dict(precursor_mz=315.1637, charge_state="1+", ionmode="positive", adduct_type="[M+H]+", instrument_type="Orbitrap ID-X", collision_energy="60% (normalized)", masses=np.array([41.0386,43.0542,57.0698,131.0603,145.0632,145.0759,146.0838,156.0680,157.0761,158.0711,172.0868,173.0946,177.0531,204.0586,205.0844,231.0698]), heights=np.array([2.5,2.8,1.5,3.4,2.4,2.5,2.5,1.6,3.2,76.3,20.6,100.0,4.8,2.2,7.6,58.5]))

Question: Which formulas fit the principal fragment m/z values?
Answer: 231.0698 C11H11N4S+
Question: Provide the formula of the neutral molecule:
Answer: C17H22N4S
Question: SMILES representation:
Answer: CCCCCCSc1nnc2c(n1)[nH]c1ccc(CC)cc12
